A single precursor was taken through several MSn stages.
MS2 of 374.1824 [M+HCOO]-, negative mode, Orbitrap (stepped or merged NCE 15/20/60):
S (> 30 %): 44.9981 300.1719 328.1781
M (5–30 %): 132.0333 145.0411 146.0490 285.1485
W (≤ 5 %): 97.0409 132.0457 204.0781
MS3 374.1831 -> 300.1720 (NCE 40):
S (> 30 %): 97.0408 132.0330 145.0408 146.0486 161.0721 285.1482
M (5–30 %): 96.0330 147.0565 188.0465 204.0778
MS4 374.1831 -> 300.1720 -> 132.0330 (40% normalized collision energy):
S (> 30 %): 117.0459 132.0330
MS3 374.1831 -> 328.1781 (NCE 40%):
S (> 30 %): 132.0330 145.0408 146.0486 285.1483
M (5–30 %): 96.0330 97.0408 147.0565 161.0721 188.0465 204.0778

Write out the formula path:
C18H24N5O4- -(CH2O2)-> C17H22N5O2-
Formula	C17H23N5O2
Smiles	COc1ccc(-c2cn(CC(=O)NC3CCCCCC3)nn2)cn1
